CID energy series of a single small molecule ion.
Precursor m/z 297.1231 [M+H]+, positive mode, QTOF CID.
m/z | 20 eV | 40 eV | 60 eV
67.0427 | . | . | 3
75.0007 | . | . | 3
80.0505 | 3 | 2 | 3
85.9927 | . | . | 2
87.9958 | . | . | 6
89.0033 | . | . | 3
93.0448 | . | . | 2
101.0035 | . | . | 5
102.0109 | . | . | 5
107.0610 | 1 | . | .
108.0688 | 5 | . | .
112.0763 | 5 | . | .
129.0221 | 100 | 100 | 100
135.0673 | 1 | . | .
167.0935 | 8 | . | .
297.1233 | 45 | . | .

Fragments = 129.0221 C5H6ClN2+
Formula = C12H17ClN6O
Smiles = COC1CN(Cc2c(Cl)cnn2C)CC1c1c[nH]nn1
